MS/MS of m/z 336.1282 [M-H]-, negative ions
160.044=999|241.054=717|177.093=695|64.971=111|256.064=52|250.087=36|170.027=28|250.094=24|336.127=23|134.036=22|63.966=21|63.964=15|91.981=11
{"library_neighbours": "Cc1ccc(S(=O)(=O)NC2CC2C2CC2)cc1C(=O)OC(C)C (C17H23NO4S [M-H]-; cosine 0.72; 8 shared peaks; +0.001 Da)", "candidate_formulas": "C17H23NO4S (+2.1 ppm), C12H23F4NO3S (+5.9 ppm), C18H24FNS2 (+6.1 ppm), C10H15F4N9 (-9.4 ppm); 50 CHNOPSFCl formulas within 10 ppm", "formula": "C17H23NO4S", "smiles": "Cc1ccc(S(=O)(=O)NCC2CC=CC2)cc1C(=O)OC(C)C", "name": "propan-2-yl 5-{[(cyclopent-3-en-1-yl)methyl]sulfamoyl}-2-methylbenzoate", "instrument": "Bruker timsTOF Pro 2", "collision_energy": "40 eV", "ccs": "186.2"}
